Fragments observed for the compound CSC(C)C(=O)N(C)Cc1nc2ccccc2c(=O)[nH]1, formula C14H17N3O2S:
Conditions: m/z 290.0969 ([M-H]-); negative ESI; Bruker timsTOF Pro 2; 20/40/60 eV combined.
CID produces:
- 145.0401  10 (C8H5N2O-)
- 158.0489  6 (C9H6N2O-)
- 186.0672  2 (C10H8N3O-)
- 188.0831  100 (C10H10N3O-)
- 290.0972  11 (C14H16N3O2S-)
